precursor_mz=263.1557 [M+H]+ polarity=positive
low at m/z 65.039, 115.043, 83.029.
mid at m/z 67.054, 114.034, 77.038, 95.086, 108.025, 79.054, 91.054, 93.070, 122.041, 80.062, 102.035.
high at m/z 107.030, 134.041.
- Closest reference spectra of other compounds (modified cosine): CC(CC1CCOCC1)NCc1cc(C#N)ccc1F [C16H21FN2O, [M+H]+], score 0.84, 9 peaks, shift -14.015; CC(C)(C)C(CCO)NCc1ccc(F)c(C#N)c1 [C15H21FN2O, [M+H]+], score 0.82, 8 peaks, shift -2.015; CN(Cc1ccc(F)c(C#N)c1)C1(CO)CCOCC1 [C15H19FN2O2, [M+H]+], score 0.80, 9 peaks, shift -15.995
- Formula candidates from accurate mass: C15H19FN2O (+1.1 ppm), C10H19F5N2 (+6.0 ppm), C8H16F2N8 (+7.0 ppm), C15H22N2S (-7.4 ppm); 10 CHNOPSFCl formulas within 10 ppm
- Write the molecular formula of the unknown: C15H19FN2O
- What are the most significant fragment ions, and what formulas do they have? 134.041 C8H5FN+; 114.034 C8H4N+; 107.030 C7H4F+; 77.038 C6H5+; 67.054 C5H7+
- Annotated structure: N#Cc1cc(CNC2CCCCC2CO)ccc1F
- Which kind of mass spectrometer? Bruker timsTOF Pro 2
- Energy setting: 60 eV
- Collision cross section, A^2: 166.0
